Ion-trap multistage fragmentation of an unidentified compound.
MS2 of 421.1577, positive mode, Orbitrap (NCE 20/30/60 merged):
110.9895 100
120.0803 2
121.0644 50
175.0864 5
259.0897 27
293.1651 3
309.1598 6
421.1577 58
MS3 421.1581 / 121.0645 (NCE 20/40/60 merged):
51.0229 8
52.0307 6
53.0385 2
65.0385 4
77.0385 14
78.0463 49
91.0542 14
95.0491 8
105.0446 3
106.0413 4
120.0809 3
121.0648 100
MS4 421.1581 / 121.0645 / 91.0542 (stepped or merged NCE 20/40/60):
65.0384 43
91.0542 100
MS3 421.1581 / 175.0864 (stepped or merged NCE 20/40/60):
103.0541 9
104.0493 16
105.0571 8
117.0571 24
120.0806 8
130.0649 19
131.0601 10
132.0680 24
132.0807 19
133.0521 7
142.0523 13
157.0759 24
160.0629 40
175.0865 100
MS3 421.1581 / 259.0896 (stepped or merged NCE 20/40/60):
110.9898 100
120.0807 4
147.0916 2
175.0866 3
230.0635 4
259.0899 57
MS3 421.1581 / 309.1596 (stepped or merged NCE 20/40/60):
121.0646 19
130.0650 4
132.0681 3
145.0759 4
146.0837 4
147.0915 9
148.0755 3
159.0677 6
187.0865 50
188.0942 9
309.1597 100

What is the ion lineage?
C24H25N2O3S+, minus C16H16N2O2S gives C8H9O+, minus CH2O gives C7H7+
C24H25N2O3S+, minus C14H14O2S gives C10H11N2O+
C24H25N2O3S+, minus C10H10O2 gives C14H15N2OS+
C24H25N2O3S+, minus C5H4OS gives C19H21N2O2+
{"adduct": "[M+H]+", "formula": "C24H24N2O3S", "smiles": "c1cc(OC)ccc1CCC(=O)Nc1ccc2c(c1)CN(C(=O)c1cccs1)CC2"}
